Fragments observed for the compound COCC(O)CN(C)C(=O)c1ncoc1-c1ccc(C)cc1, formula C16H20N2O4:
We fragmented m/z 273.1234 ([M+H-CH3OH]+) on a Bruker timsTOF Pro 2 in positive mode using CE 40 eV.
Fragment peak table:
w (≤ 5 %) | 91.055 [C7H7+] 176.071 228.104 [C14H14NO2+]
m (5–30 %) | 103.054 119.050
s (> 30 %) | 130.065 [C9H8N+] 158.061 [C10H8NO+] 186.056 [C11H8NO2+]
CCS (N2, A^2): 159.2
